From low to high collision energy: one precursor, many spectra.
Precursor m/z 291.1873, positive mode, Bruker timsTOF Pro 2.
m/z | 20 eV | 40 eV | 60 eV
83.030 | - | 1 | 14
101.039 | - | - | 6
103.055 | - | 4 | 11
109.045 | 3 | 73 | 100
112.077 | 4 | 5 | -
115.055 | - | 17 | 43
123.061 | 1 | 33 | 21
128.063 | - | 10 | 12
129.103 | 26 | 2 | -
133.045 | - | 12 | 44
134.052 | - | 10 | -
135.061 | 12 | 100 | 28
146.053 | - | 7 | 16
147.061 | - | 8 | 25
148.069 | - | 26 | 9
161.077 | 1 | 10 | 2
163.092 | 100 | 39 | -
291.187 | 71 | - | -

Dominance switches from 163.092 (C11H12F+) to 109.045 (C7H6F+) across the collision energy range.
Question: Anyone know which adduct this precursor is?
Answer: [M+H]+
Question: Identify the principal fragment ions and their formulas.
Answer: 163.092 C11H12F+, 148.069 C10H9F+, 147.061 C10H8F+, 146.053 C10H7F+, 135.061 C9H8F+, 134.052 C9H7F+, 133.045 C9H6F+, 129.103 C6H13N2O+
Question: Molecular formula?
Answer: C17H23FN2O
Question: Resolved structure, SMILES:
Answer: N(CCC1CCC(=O)N1)C1CC(C)(c2ccc(F)cc2)C1
